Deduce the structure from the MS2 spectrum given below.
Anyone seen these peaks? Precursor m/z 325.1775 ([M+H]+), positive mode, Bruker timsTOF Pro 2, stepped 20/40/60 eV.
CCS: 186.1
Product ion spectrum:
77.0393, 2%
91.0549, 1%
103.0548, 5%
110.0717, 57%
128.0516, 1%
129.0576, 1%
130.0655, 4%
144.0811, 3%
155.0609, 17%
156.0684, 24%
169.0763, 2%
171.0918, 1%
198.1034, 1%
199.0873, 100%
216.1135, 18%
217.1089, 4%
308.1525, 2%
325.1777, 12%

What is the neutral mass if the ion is [M+H]+? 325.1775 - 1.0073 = 324.1702 Da.
A 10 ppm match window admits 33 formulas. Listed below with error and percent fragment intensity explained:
C9H22ClFN10 +0.2 ppm, 77%
C17H20N6O +1.1 ppm, 99%
C9H24N8O3S +3.1 ppm, 93%
C10H25N6O4P +8.4 ppm, 85%
best_formula=C17H20N6O ppm_error=+1.1 rdbe=11
Main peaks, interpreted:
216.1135 C12H14N3O+, loss of C5H7N3
199.0873 C12H11N2O+, loss of C5H10N4
156.0684 C10H8N2+, loss of C7H13N4O
155.0609 C10H7N2+, loss of C7H14N4O
110.0717 C5H8N3+, loss of C12H13N3O
Result: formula C17H20N6O, SMILES Cc1ccc(-n2nc(C(=O)NC(C)c3ncn(C)n3)cc2C)cc1
